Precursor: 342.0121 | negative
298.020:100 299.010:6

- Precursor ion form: [M-H]-
- Write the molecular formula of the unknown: C13H13NO6S2
- Annotate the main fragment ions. 298.020 C12H12NO4S2-
- Report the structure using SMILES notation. O=S(=O)(c1csc(C(=O)O)c1)N1CCOCC1c1ccco1
- Which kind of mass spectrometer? Bruker timsTOF Pro 2
- Energy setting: 20 eV
- Collision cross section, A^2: 254.8
